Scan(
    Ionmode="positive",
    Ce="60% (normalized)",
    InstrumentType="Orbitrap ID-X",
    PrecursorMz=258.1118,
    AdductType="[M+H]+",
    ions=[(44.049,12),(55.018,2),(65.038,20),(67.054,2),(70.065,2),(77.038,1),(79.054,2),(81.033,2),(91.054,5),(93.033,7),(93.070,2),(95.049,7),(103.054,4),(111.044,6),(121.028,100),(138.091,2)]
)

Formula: C15H15NO3
Which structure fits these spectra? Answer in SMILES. O=C(c1ccccc1O)N1CCC(c2ccco2)C1
